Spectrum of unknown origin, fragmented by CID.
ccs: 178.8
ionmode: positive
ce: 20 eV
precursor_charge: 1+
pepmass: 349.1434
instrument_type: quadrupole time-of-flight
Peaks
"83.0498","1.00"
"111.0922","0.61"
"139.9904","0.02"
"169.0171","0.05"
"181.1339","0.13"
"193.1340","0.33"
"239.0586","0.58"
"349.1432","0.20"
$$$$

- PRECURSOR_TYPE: [M+H]+
- What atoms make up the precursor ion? C17H22ClN4O2+
- Write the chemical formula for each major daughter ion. 239.0586 C11H12ClN2O2+, 193.1340 C11H17N2O+, 181.1339 C10H17N2O+, 169.0171 C7H6ClN2O+, 111.0922 C6H11N2+, 83.0498 C5H7O+
- What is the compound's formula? C17H21ClN4O2
- how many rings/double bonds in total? 9
- Moieties: amide, pyridine, pyrazole, aryl chloride
- Resolved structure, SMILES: Cc1nn(C)c(C)c1C1OCCC1CNC(=O)c1ccncc1Cl
